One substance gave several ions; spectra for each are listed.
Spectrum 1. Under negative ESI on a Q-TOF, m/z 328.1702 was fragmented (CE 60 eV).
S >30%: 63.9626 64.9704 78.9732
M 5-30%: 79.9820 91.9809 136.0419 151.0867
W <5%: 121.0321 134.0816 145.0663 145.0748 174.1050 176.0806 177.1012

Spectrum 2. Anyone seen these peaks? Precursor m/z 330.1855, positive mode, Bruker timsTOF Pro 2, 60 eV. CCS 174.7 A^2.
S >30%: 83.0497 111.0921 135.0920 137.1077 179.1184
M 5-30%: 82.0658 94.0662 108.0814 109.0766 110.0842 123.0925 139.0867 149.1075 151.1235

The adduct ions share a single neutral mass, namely 329.1775 from 328.1702 as [M-H]-, 329.1782 from 330.1855 as [M+H]+.
Q: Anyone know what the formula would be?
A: C15H27N3O3S
Q: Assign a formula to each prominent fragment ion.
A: from the [M-H]- precursor, 91.9809 CH2NO2S-; 79.9820 H2NO2S-; 78.9732 HNO2S-; 64.9704 HO2S-; 63.9626 O2S-
Q: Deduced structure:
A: Cc1nn(C)c(C)c1C1OCCC1CNS(=O)(=O)CC(C)C
Q: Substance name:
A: 2-methyl-N-{[(2S,3R)-2-(1,3,5-trimethyl-1H-pyrazol-4-yl)oxolan-3-yl]methyl}propane-1-sulfonamide
